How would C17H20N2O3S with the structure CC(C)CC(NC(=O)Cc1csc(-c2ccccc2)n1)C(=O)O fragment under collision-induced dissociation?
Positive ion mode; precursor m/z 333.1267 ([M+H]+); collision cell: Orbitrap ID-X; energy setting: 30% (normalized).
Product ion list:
86.096 : 399 = C5H12N+; 132.102 : 47 = C6H14NO2+; 174.037 : 1000 = C10H8NS+; 202.032 : 679 = C11H8NOS+; 220.043 : 227 = C11H10NO2S+; 269.111 : 23 = C16H17N2S+; 287.121 : 612 = C16H19N2OS+; 333.127 : 82 = C17H21N2O3S+
